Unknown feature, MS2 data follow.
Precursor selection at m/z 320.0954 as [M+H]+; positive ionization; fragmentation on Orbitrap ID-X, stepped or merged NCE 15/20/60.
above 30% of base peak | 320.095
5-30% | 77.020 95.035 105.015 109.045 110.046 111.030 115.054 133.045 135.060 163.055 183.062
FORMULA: C14H11F2N5O2
SMILES: FC(F)C1Oc2ccccc2CC1c1nc(-c2ncn[nH]2)no1
